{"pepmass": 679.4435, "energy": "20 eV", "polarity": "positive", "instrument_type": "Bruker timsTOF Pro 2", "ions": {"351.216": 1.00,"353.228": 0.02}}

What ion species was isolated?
[2M+Na]+
Uncharged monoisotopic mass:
328.2263
Formula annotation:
C19H28N4O
